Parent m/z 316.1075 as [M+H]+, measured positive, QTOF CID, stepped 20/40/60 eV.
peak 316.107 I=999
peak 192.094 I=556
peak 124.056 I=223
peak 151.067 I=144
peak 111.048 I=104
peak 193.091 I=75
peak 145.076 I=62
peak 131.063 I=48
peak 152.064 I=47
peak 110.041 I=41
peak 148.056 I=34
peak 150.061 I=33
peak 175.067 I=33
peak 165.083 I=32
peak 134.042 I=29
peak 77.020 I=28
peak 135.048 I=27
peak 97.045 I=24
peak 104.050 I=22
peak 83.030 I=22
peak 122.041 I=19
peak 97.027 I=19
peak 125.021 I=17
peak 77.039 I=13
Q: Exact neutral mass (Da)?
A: 315.0995
Q: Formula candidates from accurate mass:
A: C9H19FN3O6P (+2.1 ppm), C14H13F4N3O (+2.4 ppm), C8H18FN5O5S (-3.3 ppm); 50 CHNOPSFCl formulas within 10 ppm
Q: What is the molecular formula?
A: C14H13F4N3O
Q: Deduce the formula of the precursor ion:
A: C14H14F4N3O+
Q: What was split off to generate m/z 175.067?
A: C4H6F3NO
Q: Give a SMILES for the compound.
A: Cc1cc(NC(=O)CCC(F)(F)F)n(-c2ccccc2F)n1
